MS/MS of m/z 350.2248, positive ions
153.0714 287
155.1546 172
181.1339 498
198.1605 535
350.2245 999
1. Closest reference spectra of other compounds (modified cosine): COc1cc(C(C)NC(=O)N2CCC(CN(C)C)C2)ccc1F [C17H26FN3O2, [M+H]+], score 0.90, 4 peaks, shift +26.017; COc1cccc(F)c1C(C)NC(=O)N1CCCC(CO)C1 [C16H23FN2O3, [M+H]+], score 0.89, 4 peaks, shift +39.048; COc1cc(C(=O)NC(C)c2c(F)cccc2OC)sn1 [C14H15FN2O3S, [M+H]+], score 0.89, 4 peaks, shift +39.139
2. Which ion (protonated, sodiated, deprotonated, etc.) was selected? [M+H]+
3. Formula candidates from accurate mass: C18H33ClFNO2 (-2.5 ppm), C19H28FN3O2 (+2.8 ppm), C11H27N9O4 (-3.1 ppm), C19H31N3OS (-3.6 ppm); 22 CHNOPSFCl formulas within 10 ppm
4. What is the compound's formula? C19H28FN3O2
5. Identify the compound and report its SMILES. COc1cccc(F)c1C(C)NC(=O)N1CCCC2CN(C)CCC21
6. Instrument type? Bruker timsTOF Pro 2
7. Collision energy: 20 eV
8. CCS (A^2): 183.5
